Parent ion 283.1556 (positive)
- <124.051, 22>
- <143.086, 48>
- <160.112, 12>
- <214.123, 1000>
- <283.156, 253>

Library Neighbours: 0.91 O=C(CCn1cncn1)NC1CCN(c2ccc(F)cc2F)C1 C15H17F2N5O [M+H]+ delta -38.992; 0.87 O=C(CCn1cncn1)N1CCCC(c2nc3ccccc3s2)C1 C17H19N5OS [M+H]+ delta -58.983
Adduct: [M+H]+
Neutral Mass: 282.1481
Formula: C16H18N4O
Groups: amide, benzene ring
Smiles: C1CC12CN(C(=O)CCn1cncn1)Cc1ccccc12
Instrument: Bruker timsTOF Pro 2
Collision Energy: 20 eV
Ccs: 170.6
